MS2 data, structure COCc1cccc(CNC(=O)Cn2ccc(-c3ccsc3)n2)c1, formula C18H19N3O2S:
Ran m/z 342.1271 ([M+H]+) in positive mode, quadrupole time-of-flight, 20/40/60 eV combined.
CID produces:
above 30% of base peak:
310.1014 [C17H16N3OS+], 265.0801, 253.0794, 105.0702 [C8H9+]
5-30%:
219.0919, 103.0545 [C8H7+], 79.0545 [C6H7+], 77.0387 [C6H5+]
